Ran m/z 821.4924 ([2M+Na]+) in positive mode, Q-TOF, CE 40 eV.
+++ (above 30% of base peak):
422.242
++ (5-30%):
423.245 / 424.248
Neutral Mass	399.2522
Formula	C23H33N3O3
Fragments	422.242 C23H33N3NaO3+
